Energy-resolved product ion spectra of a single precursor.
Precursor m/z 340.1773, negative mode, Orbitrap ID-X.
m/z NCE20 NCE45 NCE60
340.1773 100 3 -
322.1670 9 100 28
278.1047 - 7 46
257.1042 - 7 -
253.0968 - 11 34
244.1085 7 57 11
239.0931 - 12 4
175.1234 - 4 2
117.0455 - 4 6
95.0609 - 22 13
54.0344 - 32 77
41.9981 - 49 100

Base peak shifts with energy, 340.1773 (C18H22N5O2-) first, then 41.9981 (CNO-) at the top of the ramp.
ADDUCT: [M-H]-
FORMULA: C18H23N5O2
SMILES: Cc1cc(C(=O)Nc2ccc(C(N)=O)c(N3CCCCC3)c2)n(C)n1
